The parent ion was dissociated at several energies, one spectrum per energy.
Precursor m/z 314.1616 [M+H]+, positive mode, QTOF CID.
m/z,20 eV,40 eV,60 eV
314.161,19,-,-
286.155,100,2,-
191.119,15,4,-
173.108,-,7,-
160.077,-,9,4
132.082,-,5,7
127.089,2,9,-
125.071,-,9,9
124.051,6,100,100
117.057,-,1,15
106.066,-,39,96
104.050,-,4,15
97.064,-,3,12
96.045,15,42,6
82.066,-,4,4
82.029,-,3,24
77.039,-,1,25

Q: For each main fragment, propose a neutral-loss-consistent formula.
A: 191.119 C11H15N2O+, 124.051 C5H6N3O+, 117.057 C8H7N+, 106.066 C7H8N+, 104.050 C7H6N+, 97.064 C6H9O+, 96.045 C5H6NO+, 82.029 C4H4NO+
Q: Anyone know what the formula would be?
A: C16H19N5O2
Q: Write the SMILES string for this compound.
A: CN(C(=O)Cc1cnnn1C)C1CCN(c2ccccc2)C1=O
